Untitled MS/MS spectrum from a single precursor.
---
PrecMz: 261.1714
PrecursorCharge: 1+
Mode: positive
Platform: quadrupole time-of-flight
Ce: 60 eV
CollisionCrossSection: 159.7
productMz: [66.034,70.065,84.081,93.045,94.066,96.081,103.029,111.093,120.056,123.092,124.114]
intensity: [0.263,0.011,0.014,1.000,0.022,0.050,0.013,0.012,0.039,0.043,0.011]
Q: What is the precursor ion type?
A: [M+H]+
Q: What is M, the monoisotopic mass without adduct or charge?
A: 260.1637
Q: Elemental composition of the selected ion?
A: C14H21N4O+
Q: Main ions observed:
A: 123.092 C7H11N2+; 120.056 C6H6N3+; 96.081 C6H10N+; 93.045 C5H5N2+; 66.034 C4H4N+
Q: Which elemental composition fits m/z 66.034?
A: C4H4N+
Q: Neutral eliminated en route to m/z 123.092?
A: C7H10N2O
Q: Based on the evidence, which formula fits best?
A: C14H20N4O
Q: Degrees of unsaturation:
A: 7
Q: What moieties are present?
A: amide, tertiary amine, pyridine, piperazine, pyrrolidine
Q: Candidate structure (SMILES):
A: C1C2CCCN2CC(C)N1C(=O)c1cccc(N)n1
